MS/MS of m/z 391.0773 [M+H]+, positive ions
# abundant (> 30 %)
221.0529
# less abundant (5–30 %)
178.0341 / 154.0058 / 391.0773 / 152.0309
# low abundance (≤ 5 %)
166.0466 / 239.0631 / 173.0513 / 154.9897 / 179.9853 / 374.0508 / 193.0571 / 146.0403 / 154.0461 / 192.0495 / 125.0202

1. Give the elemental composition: C18H13ClF2N4O2
2. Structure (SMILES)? Cc1cc(C(=O)Nc2ccc(C(N)=O)c(Cl)c2)nn1-c1ccc(F)cc1F
3. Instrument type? Bruker timsTOF Pro 2
4. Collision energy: 20/40/60 eV combined
5. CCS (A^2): 197.3
